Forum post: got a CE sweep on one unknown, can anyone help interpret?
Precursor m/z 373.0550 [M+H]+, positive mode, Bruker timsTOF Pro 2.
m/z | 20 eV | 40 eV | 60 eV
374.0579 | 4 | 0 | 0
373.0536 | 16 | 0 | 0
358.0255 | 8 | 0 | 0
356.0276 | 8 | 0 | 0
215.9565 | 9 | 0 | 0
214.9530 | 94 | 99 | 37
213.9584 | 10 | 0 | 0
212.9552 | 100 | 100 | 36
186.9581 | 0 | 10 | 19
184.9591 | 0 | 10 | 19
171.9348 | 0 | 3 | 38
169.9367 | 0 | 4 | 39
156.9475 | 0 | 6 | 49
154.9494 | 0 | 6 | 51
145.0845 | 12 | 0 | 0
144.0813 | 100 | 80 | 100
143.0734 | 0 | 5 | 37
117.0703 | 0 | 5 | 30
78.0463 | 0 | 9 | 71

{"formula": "C18H17BrN2O2", "smiles": "COc1ccc(C(=O)NCCc2c[nH]c3ccccc23)cc1Br"}
